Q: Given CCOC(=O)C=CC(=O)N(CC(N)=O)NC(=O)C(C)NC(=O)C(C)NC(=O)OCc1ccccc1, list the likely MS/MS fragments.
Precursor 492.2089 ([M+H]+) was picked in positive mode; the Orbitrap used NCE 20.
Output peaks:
91.0541(1000) | 115.0865(44) | 134.0963(292) | 135.0917(92) | 143.0816(41) | 199.0716(226) | 206.0815(105) | 249.1237(39) | 277.1188(222) | 303.1458(99) | 341.1457(37) | 475.1826(84)
